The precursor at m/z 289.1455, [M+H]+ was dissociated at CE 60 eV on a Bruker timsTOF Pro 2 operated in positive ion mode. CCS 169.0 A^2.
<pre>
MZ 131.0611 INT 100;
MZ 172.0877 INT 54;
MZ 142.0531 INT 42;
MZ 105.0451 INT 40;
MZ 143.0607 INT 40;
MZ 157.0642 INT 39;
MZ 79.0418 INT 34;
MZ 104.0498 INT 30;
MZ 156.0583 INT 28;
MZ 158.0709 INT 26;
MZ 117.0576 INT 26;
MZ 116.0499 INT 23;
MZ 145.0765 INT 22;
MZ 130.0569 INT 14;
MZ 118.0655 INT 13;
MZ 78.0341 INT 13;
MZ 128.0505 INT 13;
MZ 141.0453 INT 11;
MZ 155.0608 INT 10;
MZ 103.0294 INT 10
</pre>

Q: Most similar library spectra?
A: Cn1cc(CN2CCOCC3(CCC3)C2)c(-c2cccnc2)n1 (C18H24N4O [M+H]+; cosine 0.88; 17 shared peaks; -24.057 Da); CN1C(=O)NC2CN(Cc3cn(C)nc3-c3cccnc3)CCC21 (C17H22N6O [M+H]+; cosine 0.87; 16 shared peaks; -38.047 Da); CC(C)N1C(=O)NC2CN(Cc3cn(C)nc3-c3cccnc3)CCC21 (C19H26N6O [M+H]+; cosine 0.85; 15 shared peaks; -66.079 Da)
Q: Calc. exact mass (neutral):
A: 288.1375
Q: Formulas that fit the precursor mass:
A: C15H17FN4O (-1.4 ppm), C18H16N4 (+2.5 ppm), C13H22FN2O2P (-7.2 ppm), C14H22ClFN2O (-7.8 ppm); 23 CHNOPSFCl formulas within 10 ppm
Q: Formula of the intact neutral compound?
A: C18H16N4
Q: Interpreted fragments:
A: 172.0877 C10H10N3+, 157.0642 C9H7N3+, 143.0607 C9H7N2+, 142.0531 C9H6N2+, 79.0418 C5H5N+
Q: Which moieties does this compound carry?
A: aniline nitrogen; benzene ring; pyridine; pyrazole; alkyne
Q: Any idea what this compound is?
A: 3-ethynyl-N-{[1-methyl-3-(pyridin-3-yl)-1H-pyrazol-4-yl]methyl}aniline
Q: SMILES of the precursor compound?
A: C#Cc1cccc(NCc2cn(C)nc2-c2cccnc2)c1
